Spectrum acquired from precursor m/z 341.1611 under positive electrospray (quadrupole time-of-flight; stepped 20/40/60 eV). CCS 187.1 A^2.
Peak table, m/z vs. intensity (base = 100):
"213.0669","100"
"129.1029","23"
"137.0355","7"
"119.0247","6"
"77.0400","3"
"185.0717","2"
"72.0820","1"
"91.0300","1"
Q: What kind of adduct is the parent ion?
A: [M+H]+
Q: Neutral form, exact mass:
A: 340.1535
Q: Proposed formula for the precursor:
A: C18H21N4O3+
Q: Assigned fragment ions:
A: 213.0669 C12H9N2O2+; 137.0355 C6H5N2O2+; 129.1029 C6H13N2O+; 119.0247 C6H3N2O+
Q: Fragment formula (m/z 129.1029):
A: C6H13N2O+
Q: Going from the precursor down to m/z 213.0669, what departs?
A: C6H12N2O
Q: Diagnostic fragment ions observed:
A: 77.0400 = phenyl
Q: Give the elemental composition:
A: C18H20N4O3
Q: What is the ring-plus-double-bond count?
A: 11
Q: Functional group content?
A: amide; urea; benzene ring; pyridine; pyrrolidine
Q: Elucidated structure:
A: O=C(NCC(=O)N1CCCC1)Nc1ccnc(Oc2ccccc2)c1
Q: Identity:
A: 3-[2-oxo-2-(pyrrolidin-1-yl)ethyl]-1-(2-phenoxypyridin-4-yl)urea
